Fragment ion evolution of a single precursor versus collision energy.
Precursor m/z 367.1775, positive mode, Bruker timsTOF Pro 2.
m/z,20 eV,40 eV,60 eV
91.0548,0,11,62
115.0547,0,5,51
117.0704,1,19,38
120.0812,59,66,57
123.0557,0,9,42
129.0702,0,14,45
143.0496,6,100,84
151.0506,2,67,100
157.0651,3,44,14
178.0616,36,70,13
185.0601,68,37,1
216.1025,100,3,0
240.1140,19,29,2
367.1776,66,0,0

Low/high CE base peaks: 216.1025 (C13H14NO2+) / 151.0506 (C7H7N2O2+).
Question: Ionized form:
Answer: [M+H]+
Question: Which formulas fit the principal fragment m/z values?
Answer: 240.1140 C14H14N3O+, 216.1025 C13H14NO2+, 185.0601 C12H9O2+, 178.0616 C8H8N3O2+, 157.0651 C11H9O+, 151.0506 C7H7N2O2+, 143.0496 C10H7O+, 129.0702 C10H9+
Question: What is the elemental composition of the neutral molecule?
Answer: C20H22N4O3
Question: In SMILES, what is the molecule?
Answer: c1ccccc1C1C(C(=O)N2CCc3nc[nH]c(=O)c3C2)CCC(=O)N1C
